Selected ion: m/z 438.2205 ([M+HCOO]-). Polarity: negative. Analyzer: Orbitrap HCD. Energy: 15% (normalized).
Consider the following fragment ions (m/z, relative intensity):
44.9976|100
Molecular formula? C24H28FN3O
Proposed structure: CC(NC(=O)C1CCN(Cc2cn(C)c3ccccc23)CC1)c1ccc(F)cc1
